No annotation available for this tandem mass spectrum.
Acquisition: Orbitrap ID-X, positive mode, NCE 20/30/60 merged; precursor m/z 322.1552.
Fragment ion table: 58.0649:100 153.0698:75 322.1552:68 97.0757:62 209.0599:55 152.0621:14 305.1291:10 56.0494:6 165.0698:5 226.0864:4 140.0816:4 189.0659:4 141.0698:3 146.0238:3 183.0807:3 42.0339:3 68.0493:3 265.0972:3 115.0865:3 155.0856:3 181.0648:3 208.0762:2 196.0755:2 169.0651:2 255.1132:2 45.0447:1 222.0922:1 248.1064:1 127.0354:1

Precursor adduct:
[M+H]+
If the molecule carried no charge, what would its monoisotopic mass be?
321.1477
Can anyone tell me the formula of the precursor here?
C19H20N3O2+
What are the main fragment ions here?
153.0698 C12H9+; 152.0621 C12H8+; 58.0649 C3H8N+
Annotation, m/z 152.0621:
C12H8+
Neutral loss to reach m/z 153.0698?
C7H11N3O2
Which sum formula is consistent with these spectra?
C19H19N3O2
RDB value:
12
Which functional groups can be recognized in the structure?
secondary amine; benzene ring; furan
Structure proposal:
CNC(C)Cc1noc(-c2oc3c(ccc4ccccc43)c2C)n1
